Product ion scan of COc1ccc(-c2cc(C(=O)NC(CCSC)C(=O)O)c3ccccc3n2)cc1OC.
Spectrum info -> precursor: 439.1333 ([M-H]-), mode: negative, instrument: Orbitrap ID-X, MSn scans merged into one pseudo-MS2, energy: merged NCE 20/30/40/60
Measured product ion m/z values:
**medium [5-30%]** 307.1075 [C18H15N2O3-] 249.0779
**strong [>30%]** 235.0627 264.1014 [C17H14NO2-] 250.0861 [C16H12NO2-] 234.0544 204.0809 [C15H10N-] 395.1419 [C22H23N2O3S-]
